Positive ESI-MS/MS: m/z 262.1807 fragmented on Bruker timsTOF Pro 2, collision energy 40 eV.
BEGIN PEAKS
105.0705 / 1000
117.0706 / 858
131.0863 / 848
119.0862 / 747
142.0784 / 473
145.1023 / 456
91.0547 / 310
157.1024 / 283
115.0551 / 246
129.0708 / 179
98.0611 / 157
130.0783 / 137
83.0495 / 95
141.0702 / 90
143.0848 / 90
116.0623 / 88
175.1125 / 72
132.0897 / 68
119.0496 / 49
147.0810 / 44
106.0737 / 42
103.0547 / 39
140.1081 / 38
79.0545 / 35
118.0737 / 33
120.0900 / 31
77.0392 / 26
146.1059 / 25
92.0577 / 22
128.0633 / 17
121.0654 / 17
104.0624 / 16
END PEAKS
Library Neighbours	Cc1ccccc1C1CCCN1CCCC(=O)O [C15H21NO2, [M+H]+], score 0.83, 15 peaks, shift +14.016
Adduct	[M+H]+
Neutral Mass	261.1729
Candidate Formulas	C9H23N7S (-0.5 ppm), C16H23NO2 (+2.1 ppm), C13H24FNO3 (-2.3 ppm), C11H24ClN5 (+5.4 ppm), C9H20FN7O (+8.0 ppm)
Formula	C16H23NO2
Precursor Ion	C16H24NO2+
Fragments	157.1024 C12H13+, 145.1023 C11H13+, 142.0784 C11H10+, 131.0863 C10H11+, 119.0862 C9H11+, 117.0706 C9H9+, 105.0705 C8H9+, 91.0547 C7H7+
Smiles	Cc1ccccc1C1(C(=O)NC(C)C)CCOCC1
Name	4-(2-methylphenyl)-N-(propan-2-yl)oxane-4-carboxamide
